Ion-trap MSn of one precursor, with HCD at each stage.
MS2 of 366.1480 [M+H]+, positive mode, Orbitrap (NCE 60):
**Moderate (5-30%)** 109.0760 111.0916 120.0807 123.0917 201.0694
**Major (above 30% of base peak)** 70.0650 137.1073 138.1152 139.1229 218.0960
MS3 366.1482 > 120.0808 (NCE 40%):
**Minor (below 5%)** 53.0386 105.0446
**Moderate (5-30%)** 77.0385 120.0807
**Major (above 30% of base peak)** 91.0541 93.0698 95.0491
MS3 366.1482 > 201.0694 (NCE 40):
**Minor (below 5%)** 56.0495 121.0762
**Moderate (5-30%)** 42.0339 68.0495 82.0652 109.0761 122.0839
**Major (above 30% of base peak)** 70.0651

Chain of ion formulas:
C17H24N3O4S+ -(C9H14N2O4S)-> C8H10N+
C17H24N3O4S+ -(C9H11NO2)-> C8H13N2O2S+
Q: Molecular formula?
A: C17H23N3O4S
Q: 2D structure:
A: CCc1nn(C)c(CC)c1S(=O)(=O)NC(C(=O)O)c1cccc(C)c1
